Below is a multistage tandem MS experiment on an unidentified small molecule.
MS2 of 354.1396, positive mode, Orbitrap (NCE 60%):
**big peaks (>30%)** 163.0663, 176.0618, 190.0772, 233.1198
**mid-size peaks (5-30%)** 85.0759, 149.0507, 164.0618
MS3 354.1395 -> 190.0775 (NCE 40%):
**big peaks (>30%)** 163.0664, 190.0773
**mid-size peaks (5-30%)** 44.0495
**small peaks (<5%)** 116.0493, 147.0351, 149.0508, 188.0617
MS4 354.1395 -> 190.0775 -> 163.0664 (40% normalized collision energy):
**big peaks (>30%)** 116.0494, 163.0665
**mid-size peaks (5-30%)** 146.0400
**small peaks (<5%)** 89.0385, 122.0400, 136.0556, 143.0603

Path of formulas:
C15H21FN5O2S+ -(C5H12N2O2S)-> C10H9FN3+ -(CHN)-> C9H8FN2+
So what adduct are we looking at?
[M+H]+
Composition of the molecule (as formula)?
C15H20FN5O2S
Best-matching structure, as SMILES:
c1(F)cccc2c(N3CCN(S(=O)(=O)NC(C)C)CC3)ncnc12
